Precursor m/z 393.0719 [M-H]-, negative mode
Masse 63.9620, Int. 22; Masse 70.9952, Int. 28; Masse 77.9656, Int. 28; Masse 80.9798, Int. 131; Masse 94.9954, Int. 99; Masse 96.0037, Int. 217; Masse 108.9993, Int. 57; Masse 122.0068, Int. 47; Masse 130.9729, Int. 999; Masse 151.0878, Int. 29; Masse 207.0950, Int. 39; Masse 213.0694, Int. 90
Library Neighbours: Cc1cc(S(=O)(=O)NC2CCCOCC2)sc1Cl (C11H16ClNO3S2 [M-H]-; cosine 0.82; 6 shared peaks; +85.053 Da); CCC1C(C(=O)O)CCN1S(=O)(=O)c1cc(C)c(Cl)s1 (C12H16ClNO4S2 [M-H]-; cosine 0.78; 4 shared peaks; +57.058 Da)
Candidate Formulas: C15H23ClN2O4S2 (+1.0 ppm), C13H24Cl2O9 (-1.4 ppm), C11H24FN2O6PS2 (-1.4 ppm); 214 CHNOPSFCl formulas within 10 ppm
Formula: C15H23ClN2O4S2
Fragments: 130.9729 C5H4ClS-; 96.0037 C5H4S-; 94.9954 C5H3S-; 80.9798 C4HS-
Rdbe: 5
Smiles: C1CC(C(C)NS(=O)(=O)c2cc(C)c(Cl)s2)CCN1C(=O)OCC
Name: ethyl 4-[1-(5-chloro-4-methylthiophene-2-sulfonamido)ethyl]piperidine-1-carboxylate
Instrument: Bruker timsTOF Pro 2
Collision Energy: 60 eV
Ccs: 193.1
